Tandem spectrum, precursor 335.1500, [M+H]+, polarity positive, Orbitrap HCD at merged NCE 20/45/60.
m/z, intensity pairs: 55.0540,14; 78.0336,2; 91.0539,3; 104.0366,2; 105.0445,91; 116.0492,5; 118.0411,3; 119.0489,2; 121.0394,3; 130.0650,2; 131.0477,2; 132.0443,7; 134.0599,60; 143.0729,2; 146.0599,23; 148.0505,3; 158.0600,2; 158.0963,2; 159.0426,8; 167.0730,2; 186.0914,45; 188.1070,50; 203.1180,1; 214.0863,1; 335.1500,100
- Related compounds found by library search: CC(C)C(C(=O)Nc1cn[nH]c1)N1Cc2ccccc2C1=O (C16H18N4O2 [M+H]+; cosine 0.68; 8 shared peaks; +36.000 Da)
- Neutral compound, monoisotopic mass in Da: 334.1430
- Based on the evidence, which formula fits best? C19H18N4O2
- Ion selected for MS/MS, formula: C19H19N4O2+
- What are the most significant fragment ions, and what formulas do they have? 188.1070 C12H14NO+, 134.0599 C8H8NO+, 105.0445 C6H5N2+
- Determine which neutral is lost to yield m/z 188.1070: C7H5N3O
- Structure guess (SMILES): CC(C)C(c1nc(-c2cccnc2)no1)N1Cc2ccccc2C1=O
